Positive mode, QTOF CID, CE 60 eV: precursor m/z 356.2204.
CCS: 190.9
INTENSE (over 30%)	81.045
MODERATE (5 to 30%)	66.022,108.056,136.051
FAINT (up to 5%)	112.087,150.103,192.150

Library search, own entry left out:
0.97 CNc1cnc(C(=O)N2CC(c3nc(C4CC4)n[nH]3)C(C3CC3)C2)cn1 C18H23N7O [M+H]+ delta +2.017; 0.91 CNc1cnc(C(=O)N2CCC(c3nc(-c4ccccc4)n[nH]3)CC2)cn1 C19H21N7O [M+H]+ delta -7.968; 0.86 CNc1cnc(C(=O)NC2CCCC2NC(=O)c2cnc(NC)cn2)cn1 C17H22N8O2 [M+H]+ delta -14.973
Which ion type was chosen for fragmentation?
[M+H]+
Formula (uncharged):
C18H25N7O
Product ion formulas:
136.051 C6H6N3O+; 108.056 C5H6N3+; 81.045 C4H5N2+
Substructure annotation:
amide, pyrrolidine
Resolved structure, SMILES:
CNc1cnc(C(=O)N2CC(c3nc(C(C)C)n[nH]3)C(C3CC3)C2)cn1
